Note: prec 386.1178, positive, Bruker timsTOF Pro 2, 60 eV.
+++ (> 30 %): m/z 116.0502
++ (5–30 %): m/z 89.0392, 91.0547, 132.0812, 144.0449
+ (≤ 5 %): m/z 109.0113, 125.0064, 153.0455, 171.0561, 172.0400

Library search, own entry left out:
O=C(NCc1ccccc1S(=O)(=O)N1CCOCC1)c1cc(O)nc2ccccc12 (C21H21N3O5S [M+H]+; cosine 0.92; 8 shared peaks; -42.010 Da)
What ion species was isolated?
[M+H]+
Candidate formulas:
C19H19N3O4S (+2.3 ppm), C13H20N7O3PS (+5.0 ppm), C16H20ClF4NO3 (+9.7 ppm); 133 CHNOPSFCl formulas within 10 ppm
Formula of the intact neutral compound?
C19H19N3O4S
What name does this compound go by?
N-{[2-(dimethylsulfamoyl)phenyl]methyl}-2-hydroxyquinoline-4-carboxamide
Identify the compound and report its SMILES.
CN(C)S(=O)(=O)c1ccccc1CNC(=O)c1cc(O)nc2ccccc12
